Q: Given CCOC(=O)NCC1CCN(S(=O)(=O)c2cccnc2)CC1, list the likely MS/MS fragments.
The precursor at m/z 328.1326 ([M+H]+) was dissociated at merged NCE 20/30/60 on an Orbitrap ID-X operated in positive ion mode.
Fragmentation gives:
strong (>30%): 139.0863 [C7H11N2O+] 282.0907 [C12H16N3O3S+]
medium (5-30%): 78.0334 [C5H4N+] 80.0490 [C5H6N+] 84.0803 [C5H10N+] 85.0882 [C5H11N+] 96.0440 [C5H6NO+] 96.0803 [C6H10N+] 144.0111 [C5H6NO2S+] 185.1282 [C9H17N2O2+] 239.0848 [C11H15N2O2S+] 328.1306 [C14H22N3O4S+]
weak (<5%): 68.0491 [C4H6N+] 69.0695 [C5H9+] 79.0412 [C5H5N+] 82.0646 [C5H8N+] 91.0538 97.0882 [C6H11N+] 141.9953 [C5H4NO2S+] 210.0493
